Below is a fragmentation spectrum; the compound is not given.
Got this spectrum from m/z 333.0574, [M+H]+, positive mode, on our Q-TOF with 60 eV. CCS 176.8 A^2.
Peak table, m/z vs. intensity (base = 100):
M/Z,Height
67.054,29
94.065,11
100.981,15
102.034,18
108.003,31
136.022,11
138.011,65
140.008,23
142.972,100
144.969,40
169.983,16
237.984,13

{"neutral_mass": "332.0499", "precursor_ion": "C15H14ClN4OS+", "fragments": "237.984 C9H5ClN3OS+; 102.034 C7H4N+; 67.054 C5H7+", "formula": "C15H13ClN4OS", "rdbe": "11", "groups": "amide, nitrile, benzene ring, aryl chloride", "smiles": "N#CC1(C(=O)Nc2nsc(-c3ccccc3Cl)n2)CCCC1"}
